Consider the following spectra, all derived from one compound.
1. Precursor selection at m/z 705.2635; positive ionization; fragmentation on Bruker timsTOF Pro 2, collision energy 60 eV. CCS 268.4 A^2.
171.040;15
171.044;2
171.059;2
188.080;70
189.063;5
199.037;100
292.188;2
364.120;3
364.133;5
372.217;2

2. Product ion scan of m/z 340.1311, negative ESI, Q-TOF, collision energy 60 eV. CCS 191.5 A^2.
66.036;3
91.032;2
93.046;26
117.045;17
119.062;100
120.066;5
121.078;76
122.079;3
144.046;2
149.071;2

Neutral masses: 341.1371 from 705.2635 as [2M+Na]+, 341.1384 from 340.1311 as [M-H]-.
{"formula": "C18H19N3O4", "fragments": "from the [M-H]- precursor, 121.078 C7H9N2-, 119.062 C7H7N2-, 117.045 C7H5N2-, 93.046 C5H5N2-", "smiles": "O=C(NC(C(=O)O)c1ccc2c(c1)CCO2)c1n[nH]c2c1CCCC2"}
